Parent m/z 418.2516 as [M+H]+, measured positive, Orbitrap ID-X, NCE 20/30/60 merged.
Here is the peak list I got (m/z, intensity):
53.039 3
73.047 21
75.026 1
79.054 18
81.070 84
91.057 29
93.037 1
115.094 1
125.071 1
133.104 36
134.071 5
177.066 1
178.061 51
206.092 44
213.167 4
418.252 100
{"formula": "C22H35N3O3Si", "rdbe": "8", "smiles": "CCOC(=O)c1ccc2c(c1)nc(N)n2C1CCC(O[Si](C)(C)C(C)(C)C)CC1"}
